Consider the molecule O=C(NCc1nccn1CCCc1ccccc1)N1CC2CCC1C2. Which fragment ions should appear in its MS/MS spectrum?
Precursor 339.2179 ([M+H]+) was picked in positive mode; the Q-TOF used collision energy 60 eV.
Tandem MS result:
{"mz": [79.055, 80.050, 81.045, 81.070, 91.055, 95.061, 98.097, 103.055, 130.066, 144.081, 169.077, 170.084, 171.092, 199.123], "intensity": [4, 4, 31, 6, 100, 21, 14, 3, 8, 3, 9, 5, 17, 15], "ion": ["C6H7+", "C5H6N+", "C4H5N2+", "C6H9+", "C7H7+", "C5H7N2+", "C6H12N+", "C8H7+", "", "", "", "", "", "C13H15N2+"]}
